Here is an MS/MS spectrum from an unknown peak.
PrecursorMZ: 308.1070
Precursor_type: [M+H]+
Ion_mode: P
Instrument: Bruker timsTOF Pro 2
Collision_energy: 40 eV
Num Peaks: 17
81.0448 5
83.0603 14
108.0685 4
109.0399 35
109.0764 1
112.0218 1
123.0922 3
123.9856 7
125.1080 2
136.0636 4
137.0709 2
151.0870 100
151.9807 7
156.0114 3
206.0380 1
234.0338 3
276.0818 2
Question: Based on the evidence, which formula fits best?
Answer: C14H17N3O3S
Question: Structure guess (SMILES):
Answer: COC(=O)c1csc(NC(=O)c2cc(C(C)C)nn2C)c1
